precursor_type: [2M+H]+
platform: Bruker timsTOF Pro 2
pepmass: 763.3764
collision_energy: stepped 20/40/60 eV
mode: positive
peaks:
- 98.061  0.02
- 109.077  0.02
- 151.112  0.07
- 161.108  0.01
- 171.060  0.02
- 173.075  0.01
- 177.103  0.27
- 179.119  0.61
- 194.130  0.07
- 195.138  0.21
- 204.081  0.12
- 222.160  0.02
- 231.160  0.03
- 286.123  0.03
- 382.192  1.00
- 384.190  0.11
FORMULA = C17H27N5O3S
FRAGMENTS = 194.130 C10H16N3O+, 179.119 C10H15N2O+, 177.103 C10H13N2O+
RDBE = 7
SMILES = C1(c2cnn(CC)c2)OCCCC1NS(=O)(=O)c1cn(CC(C)C)cn1
NAME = N-[(2R,3S)-2-(1-ethyl-1H-pyrazol-4-yl)oxan-3-yl]-1-(2-methylpropyl)-1H-imidazole-4-sulfonamide
